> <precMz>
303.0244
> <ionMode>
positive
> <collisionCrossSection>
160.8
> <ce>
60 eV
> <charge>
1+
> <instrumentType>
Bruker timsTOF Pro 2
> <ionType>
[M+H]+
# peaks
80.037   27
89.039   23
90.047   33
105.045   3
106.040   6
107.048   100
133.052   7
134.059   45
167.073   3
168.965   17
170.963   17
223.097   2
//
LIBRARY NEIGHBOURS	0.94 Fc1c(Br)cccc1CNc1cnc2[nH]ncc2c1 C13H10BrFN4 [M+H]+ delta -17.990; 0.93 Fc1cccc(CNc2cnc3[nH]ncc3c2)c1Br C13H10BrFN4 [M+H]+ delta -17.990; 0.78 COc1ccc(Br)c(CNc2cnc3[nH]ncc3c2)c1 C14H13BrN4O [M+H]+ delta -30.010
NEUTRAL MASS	302.0167
FORMULA	C13H11BrN4
FRAGMENTS	168.965 C7H6Br+, 134.059 C6H6N4+, 133.052 C6H5N4+, 90.047 C7H6+, 89.039 C7H5+
RDBE	10
SMILES	Brc1ccccc1CNc1cnc2[nH]ncc2c1
